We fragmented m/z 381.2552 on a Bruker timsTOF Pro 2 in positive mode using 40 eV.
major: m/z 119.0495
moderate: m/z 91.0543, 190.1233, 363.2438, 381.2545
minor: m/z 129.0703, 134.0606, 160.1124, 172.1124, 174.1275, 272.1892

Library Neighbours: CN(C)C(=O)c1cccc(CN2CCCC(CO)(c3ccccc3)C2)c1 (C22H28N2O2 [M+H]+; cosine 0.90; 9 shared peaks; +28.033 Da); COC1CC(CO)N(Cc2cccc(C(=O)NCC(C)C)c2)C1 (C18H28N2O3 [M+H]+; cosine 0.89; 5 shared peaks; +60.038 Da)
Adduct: [M+H]+
Neutral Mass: 380.2464
Formula: C24H32N2O2
Precursor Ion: C24H33N2O2+
Fragments: 363.2438 C24H31N2O+; 272.1892 C17H24N2O+; 190.1233 C12H16NO+; 160.1124 C11H14N+; 119.0495 C8H7O+; 91.0543 C7H7+
Groups: amide, alcohol, tertiary amine, benzene ring, piperidine
Smiles: CC(C)CNC(=O)c1cccc(CN2CCCC(CO)(c3ccccc3)C2)c1
